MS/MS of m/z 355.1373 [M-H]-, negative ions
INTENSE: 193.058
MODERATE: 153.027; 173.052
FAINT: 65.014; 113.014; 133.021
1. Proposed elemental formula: C19H18F2N4O
2. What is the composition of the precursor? C19H17F2N4O-
3. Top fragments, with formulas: 193.058 C10H7F2N2-, 173.052 C10H6FN2-, 113.014 C7HN2-
4. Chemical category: Organoheterocyclic compounds > Quinolines and derivatives > Haloquinolines
5. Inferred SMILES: Cc1cc(NC(=O)Nc2ccc(N(C)C)cc2)c2cc(F)cc(F)c2n1
6. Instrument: Orbitrap ID-X, MSn scans merged into one pseudo-MS2
7. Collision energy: stepped or merged NCE 15/20/40/60
